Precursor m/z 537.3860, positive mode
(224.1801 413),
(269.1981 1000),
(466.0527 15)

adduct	[2M+H]+
formula	C13H24N4O2
fragments	269.1981 C13H25N4O2+
instrument	Bruker timsTOF Pro 2
collision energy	20 eV
